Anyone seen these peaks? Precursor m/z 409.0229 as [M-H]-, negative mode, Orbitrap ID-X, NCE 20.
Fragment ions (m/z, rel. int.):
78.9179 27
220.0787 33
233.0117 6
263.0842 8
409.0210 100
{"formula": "C17H19BrN2O3S", "name": "5-bromo-N-(3-carbamoyl-6-propyl-4,5,6,7-tetrahydro-1-benzothiophen-2-yl)furan-2-carboxamide", "smiles": "CCCC1CCc2c(sc(NC(=O)c3ccc(Br)o3)c2C(N)=O)C1"}
